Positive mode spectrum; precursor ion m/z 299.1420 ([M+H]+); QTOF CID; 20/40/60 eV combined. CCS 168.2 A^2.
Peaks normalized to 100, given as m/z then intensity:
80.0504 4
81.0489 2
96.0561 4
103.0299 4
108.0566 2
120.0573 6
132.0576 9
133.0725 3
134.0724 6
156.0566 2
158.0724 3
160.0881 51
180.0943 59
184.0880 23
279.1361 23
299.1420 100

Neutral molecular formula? C15H15FN6
List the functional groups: aniline nitrogen, nitrile, pyridine, pyrrolidine
Give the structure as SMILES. N#Cc1ccc(NCC2CC(F)CN2c2cccnn2)nc1
Substance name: 6-({[(2S,4S)-4-fluoro-1-(pyridazin-3-yl)pyrrolidin-2-yl]methyl}amino)pyridine-3-carbonitrile
